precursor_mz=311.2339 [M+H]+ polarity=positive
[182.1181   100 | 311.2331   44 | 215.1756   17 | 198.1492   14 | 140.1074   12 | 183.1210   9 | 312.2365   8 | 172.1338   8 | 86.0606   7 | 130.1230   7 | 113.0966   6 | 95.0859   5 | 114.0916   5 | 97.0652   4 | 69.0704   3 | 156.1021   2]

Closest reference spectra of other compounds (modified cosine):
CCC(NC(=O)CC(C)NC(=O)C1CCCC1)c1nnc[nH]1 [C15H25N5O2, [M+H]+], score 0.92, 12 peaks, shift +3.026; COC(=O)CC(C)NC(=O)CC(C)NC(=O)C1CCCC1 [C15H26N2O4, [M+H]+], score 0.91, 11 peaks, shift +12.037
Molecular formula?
C17H30N2O3
Proposed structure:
CC(CC(=O)NCC1(C)CCOCC1)NC(=O)C1CCCC1
Annotated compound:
3-(cyclopentylformamido)-N-[(4-methyloxan-4-yl)methyl]butanamide
Instrument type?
Bruker timsTOF Pro 2
Collision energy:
stepped 20/40/60 eV
CCS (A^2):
183.1
